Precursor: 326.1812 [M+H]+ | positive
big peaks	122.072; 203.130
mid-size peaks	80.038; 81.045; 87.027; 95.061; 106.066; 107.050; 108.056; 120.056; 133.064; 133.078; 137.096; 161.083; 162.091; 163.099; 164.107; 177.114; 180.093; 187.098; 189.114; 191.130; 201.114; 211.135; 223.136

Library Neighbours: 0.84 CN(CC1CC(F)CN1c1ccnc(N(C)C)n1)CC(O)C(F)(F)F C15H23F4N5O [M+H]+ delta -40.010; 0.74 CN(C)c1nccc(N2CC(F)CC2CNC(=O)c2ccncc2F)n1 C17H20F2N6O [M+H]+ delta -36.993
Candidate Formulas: C15H24FN5S (+0.9 ppm), C12H25F2N5OS (-2.7 ppm), C12H28FN5S2 (-9.5 ppm); 24 CHNOPSFCl formulas within 10 ppm
Formula: C15H24FN5S
Groups: secondary amine, thioether, pyrrolidine, pyrimidine
Name: 4-[(2S,4S)-4-fluoro-2-{[(thiolan-3-yl)amino]methyl}pyrrolidin-1-yl]-N,N-dimethylpyrimidin-2-amine
Smiles: CN(C)c1nccc(N2CC(F)CC2CNC2CCSC2)n1
Instrument: Bruker timsTOF Pro 2
Collision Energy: 60 eV
Ccs: 172.1
